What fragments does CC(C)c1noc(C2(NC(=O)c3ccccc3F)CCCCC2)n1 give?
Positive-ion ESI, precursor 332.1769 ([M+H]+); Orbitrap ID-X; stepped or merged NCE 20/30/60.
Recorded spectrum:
# Major (above 30% of base peak)
81.0697 123.0239 193.1335 220.1134
# Moderate (5-30%)
109.0647 140.0506 332.1768
# Minor (below 5%)
79.0540
